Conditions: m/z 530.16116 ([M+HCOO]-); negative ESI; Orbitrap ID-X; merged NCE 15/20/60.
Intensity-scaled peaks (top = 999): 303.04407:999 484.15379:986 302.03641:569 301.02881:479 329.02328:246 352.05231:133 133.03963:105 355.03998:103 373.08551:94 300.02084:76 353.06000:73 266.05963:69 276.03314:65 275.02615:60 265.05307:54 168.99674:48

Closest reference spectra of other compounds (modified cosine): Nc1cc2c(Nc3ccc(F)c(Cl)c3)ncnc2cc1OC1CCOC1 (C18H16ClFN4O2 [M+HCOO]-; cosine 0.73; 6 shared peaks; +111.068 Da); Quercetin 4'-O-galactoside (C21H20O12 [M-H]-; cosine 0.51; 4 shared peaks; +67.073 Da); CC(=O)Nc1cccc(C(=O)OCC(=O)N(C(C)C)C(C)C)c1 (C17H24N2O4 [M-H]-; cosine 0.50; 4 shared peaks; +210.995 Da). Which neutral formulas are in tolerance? C24H25ClFN5O3 (-0.1 ppm), C16H23N9O9 (+2.2 ppm), C27H24ClN5O2 (+2.3 ppm), C13H33ClN5O10P (-4.9 ppm); 155 CHNOPSFCl formulas within 5 ppm. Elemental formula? C24H25ClFN5O3. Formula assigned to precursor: C25H26ClFN5O5-. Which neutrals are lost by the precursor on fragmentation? CH2O2 (formic acid from the adduct) to 484.15379. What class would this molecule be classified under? Diazanaphthalenes / Benzodiazines. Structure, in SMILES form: CN(C)CC=CC(=O)Nc1cc2c(Nc3ccc(F)c(Cl)c3)ncnc2cc1OC1CCOC1. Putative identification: Afatinib.
